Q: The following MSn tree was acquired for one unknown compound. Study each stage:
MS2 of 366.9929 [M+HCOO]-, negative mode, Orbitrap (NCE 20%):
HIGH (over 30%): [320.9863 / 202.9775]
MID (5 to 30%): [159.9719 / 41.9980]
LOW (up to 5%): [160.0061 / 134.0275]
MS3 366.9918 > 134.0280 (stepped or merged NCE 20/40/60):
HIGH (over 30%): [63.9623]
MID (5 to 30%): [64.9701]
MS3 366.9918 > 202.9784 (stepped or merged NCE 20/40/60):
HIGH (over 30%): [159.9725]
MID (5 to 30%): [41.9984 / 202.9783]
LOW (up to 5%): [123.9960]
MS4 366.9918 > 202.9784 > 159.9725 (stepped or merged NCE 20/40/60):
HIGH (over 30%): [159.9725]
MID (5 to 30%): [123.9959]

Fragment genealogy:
C12H13Cl2N2O5S- -(C8H5Cl2NO3)-> C4H8NO2S-
C12H13Cl2N2O5S- -(C5H8O4S)-> C7H5Cl2N2O- -(CHNO)-> C6H4Cl2N-
{"formula": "C11H12Cl2N2O3S", "smiles": "O=S1(=O)CCC(NC(=O)Nc2ccc(Cl)c(Cl)c2)C1", "name": "1-(3,4-dichlorophenyl)-3-(1,1-dioxidotetrahydrothiophen-3-yl)urea"}
